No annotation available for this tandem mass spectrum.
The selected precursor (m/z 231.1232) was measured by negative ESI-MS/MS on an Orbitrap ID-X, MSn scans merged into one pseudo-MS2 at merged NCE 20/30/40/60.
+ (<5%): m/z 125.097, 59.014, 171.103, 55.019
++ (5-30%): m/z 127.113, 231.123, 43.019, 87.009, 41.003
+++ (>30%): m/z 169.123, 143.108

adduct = [M-H]-
formula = C11H20O5
smiles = CCCCCCC(C(=O)O)C(O)CC(=O)O
name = 2-hexyl-3-hydroxypentanedioic acid
